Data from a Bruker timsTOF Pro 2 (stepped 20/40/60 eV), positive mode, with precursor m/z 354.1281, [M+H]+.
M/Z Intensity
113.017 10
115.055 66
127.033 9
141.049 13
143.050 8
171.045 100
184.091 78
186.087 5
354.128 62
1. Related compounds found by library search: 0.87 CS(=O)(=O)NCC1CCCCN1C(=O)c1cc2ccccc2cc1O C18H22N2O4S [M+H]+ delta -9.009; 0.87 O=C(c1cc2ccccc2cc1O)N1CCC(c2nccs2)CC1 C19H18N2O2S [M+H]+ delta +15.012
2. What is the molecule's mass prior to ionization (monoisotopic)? 353.1198
3. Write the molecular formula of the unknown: C19H19N3O2S
4. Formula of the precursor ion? C19H20N3O2S+
5. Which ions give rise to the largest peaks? 184.091 C8H14N3S+, 171.045 C11H7O2+, 115.055 C9H7+
6. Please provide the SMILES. O=C(c1cc2ccccc2cc1O)N1CCCN(c2nccs2)CC1
